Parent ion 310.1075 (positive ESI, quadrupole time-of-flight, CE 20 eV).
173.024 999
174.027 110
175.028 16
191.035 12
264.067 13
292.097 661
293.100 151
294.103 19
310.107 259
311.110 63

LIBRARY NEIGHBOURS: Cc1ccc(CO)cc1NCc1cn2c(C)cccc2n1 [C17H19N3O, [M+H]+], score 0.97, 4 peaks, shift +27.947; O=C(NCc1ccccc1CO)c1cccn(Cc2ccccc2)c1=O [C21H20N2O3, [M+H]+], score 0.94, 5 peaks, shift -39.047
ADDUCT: [M+H]+
CANDIDATE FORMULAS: C9H17FN5O4P (0.0 ppm), C18H15NO4 (+0.4 ppm), C8H13F2N7O4 (+1.7 ppm), C12H21Cl2N3O2 (-2.8 ppm); 48 CHNOPSFCl formulas within 10 ppm
FORMULA: C18H15NO4
SMILES: CCOc1ccc(NC(=O)c2cc3ccccc3oc2=O)cc1
